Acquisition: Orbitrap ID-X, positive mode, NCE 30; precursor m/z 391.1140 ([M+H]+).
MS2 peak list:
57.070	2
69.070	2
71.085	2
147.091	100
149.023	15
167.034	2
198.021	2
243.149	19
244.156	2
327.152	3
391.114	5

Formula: C19H22N2O3S2
Smiles: O=S(=O)(c1cccs1)N1CCCc2cc(NC(=O)C3CCCC3)ccc21
